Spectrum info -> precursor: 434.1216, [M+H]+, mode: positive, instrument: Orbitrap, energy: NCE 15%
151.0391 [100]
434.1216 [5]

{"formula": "C22H18F3NO5", "fragments": "151.0391 C8H7O3+", "groups": "amide, phenol, methoxy, benzene ring, trifluoromethyl", "smiles": "COc1cccc(Oc2ccc(C(F)(F)F)cc2NC(=O)c2ccc(O)c(OC)c2)c1"}
